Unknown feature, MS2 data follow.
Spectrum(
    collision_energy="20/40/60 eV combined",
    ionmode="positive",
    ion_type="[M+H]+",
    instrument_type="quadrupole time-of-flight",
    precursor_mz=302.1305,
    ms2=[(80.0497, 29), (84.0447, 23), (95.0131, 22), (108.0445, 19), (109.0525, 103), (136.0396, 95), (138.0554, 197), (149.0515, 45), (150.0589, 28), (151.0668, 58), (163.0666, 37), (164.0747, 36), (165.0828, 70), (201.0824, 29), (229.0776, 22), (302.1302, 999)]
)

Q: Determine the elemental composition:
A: C16H16FN3O2
Q: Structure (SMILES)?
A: CN1CCN(C(=O)c2ccc(=O)n(C)c2)c2cc(F)ccc21
Q: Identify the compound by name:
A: 5-(7-fluoro-4-methyl-1,2,3,4-tetrahydroquinoxaline-1-carbonyl)-1-methyl-1,2-dihydropyridin-2-one
